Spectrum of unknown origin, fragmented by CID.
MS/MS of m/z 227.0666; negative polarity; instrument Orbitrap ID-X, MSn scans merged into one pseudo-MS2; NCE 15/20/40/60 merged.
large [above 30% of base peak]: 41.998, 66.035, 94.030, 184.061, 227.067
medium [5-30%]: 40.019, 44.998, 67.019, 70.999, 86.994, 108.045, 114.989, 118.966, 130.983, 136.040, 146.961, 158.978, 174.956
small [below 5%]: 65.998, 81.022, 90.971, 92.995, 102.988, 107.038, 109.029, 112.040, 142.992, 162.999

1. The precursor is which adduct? [M-H]-
2. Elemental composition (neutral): C9H12N2O5
3. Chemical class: Nucleosides, nucleotides, and analogues > Pyrimidine nucleosides > Pyrimidine 2-deoxyribonucleosides
4. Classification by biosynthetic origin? Carbohydrates / Nucleosides / Pyrimidine nucleos(t)ides
5. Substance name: 2'-DEOXYURIDINE
6. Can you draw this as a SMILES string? O=c1ccn(C2CC(O)C(CO)O2)c(=O)[nH]1
